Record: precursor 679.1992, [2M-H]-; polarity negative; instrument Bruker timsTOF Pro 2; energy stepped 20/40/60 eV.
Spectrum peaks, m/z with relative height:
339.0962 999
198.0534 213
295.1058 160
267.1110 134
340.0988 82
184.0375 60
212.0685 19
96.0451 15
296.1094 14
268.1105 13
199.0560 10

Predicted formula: C16H15F3N2O3
Proposed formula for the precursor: C32H29F6N4O6-
Give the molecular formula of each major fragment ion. 339.0962 C16H14F3N2O3-, 198.0534 C10H7F3N-
Any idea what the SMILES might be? c12ccc(C(F)(F)F)cc1cc(C(=O)N(CC(=O)O)C1CC1)n2C
